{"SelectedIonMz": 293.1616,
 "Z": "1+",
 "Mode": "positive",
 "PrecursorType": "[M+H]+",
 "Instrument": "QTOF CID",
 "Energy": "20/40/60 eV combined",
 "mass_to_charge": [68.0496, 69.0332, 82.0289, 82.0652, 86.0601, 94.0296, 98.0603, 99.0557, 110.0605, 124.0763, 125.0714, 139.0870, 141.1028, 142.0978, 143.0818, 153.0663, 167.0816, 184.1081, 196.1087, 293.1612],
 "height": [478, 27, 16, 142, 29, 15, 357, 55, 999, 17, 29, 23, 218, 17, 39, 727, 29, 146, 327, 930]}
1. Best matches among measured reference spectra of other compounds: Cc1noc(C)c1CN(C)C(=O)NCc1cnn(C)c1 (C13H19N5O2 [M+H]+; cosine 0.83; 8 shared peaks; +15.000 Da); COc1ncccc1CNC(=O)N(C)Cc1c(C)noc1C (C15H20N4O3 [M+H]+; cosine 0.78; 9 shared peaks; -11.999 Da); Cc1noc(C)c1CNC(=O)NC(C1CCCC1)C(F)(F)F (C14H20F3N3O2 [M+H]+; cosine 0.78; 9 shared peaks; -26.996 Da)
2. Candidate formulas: C14H20N4O3 (+2.7 ppm), C12H25N2O4P (-3.0 ppm), C14H20F4N2 (-6.6 ppm); 15 CHNOPSFCl formulas within 10 ppm
3. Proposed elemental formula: C14H20N4O3
4. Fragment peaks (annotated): 153.0663 C7H9N2O2+, 110.0605 C6H8NO+, 68.0496 C4H6N+
5. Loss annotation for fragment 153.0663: C7H12N2O
6. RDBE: 7
7. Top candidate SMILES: O=C(NCc1c(C)noc1C)N(C)Cc1c(C)noc1C
